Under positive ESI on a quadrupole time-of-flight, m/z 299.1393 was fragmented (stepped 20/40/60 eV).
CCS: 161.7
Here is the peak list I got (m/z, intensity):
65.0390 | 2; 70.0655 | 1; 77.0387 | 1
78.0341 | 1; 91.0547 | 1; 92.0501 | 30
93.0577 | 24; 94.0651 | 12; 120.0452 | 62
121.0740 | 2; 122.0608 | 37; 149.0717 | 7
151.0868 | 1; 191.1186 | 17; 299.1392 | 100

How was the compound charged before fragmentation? [M+H]+
What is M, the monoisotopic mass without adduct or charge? 298.1317
Loss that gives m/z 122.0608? C10H11NO2
Anyone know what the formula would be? C17H18N2O3
Detected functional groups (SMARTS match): amide, benzene ring, pyridine
Name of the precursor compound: N-[(2,3-dihydro-1,4-benzodioxin-2-yl)methyl]-N,6-dimethylpyridine-3-carboxamide
What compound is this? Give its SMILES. Cc1ccc(C(=O)N(C)CC2COc3ccccc3O2)cn1
